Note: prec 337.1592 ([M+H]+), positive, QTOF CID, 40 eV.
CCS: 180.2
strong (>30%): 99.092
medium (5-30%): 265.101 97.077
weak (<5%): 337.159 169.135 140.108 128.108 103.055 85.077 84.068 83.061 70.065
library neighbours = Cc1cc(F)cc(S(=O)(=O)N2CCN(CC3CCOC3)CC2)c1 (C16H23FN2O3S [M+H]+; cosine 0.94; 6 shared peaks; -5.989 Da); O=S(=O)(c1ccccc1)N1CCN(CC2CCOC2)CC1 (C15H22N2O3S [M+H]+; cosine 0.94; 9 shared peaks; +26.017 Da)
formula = C17H24N2O3S
smiles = C=Cc1ccc(S(=O)(=O)N2CCN(CC3CCOC3)CC2)cc1
